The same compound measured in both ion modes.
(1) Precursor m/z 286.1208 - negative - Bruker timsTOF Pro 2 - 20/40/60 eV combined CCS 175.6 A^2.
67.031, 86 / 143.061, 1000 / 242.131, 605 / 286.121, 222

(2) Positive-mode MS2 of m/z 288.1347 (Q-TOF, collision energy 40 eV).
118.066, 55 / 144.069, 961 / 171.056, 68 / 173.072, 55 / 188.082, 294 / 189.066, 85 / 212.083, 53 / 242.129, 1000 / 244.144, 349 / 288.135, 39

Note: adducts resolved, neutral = 287.1281 from 286.1208 as [M-H]-; 287.1274 from 288.1347 as [M+H]+.
Formula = C15H17N3O3
Fragments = from the [M-H]- precursor, 242.131 C14H16N3O-, 143.061 C9H7N2-, 67.031 C3H3N2-
Smiles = CC(C)C(NC(=O)c1ccc(-n2ccnc2)cc1)C(=O)O
